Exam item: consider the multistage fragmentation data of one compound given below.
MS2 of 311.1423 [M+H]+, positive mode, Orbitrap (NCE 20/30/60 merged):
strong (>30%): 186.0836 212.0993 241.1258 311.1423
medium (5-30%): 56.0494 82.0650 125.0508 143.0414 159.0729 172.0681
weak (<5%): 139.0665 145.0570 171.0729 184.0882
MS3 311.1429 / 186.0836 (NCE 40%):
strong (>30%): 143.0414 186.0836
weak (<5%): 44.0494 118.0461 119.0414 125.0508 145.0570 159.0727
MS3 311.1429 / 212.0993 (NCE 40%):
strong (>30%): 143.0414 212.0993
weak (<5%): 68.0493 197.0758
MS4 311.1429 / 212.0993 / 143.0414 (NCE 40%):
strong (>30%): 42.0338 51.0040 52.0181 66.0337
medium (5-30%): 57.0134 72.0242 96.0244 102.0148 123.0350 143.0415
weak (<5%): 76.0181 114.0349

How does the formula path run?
C13H17F2N6O+, minus C5H7N3O gives C8H10F2N3+
C13H17F2N6O+, minus C3H5N3O gives C10H12F2N3+, minus C4H7N gives C6H5F2N2+
1. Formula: C13H16F2N6O
2. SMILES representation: Cc1nc(C(F)F)cc(N2CCN(Cc3ncon3)CC2)n1
